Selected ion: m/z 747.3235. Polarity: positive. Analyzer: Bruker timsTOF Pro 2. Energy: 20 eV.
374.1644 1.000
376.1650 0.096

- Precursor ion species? [2M+H]+
- So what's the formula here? C18H23N5O2S
- Assign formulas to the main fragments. 374.1644 C18H24N5O2S+
